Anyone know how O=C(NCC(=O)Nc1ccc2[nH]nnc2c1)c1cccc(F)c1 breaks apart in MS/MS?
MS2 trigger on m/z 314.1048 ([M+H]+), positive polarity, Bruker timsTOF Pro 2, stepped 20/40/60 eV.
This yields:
Abundant [30-100%]: 95.029 [C6H4F+]	123.024 [C7H4FO+]	135.067 [C6H7N4+] | Less abundant [5-30%]: 75.023 [C6H3+]	80.050	107.061	152.051 [C8H7FNO+]	180.046 [C9H7FNO2+] | Low abundance [0-5%]: 147.067 [C7H7N4+]
CCS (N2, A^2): 180.4
